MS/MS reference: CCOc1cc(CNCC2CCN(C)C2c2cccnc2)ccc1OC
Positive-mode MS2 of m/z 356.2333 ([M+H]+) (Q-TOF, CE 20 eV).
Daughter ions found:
{163.124   8; 165.091   100; 275.176   8; 356.233   23}
CCS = 183.3
